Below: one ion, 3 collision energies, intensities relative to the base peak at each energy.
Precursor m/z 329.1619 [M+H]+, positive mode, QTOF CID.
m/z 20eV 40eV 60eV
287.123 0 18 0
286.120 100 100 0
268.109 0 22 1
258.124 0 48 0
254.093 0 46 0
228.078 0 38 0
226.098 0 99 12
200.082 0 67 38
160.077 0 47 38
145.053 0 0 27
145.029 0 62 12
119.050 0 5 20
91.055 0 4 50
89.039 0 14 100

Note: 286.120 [C15H16N3O3+] is the top peak at low CE, replaced by 89.039 [C7H5+] once the energy is high.
formula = C17H20N4O3
smiles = COCCn1ccc(NC(=O)C2CN(C)C(=O)c3ccccc32)n1
